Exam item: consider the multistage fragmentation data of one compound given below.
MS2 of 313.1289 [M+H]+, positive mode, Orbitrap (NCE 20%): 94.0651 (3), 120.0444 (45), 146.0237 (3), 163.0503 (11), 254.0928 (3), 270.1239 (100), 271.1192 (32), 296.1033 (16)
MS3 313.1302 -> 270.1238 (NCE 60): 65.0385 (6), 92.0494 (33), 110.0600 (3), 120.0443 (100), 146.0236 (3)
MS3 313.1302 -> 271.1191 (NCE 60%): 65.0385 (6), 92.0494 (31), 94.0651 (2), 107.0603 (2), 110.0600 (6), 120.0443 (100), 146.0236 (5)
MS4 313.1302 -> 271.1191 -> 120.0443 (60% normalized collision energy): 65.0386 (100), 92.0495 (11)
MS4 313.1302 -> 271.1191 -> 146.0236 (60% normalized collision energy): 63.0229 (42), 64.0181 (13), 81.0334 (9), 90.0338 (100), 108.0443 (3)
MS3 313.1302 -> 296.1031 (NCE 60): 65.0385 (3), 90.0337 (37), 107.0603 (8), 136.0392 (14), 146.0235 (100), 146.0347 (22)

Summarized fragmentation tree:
C16H17N4O3+ -(CHNO)-> C15H16N3O2+
C16H17N4O3+ -(C2H2O)-> C14H15N4O2+ -(C7H9N3O)-> C7H6NO+
C16H17N4O3+ -(C2H2O)-> C14H15N4O2+ -(C6H11N3)-> C8H4NO2+
C16H17N4O3+ -(H3N)-> C16H14N3O3+
formula: C16H16N4O3
smiles: CC(=O)Nc1ccc(NC(=O)c2ccc(NC(N)=O)cc2)cc1
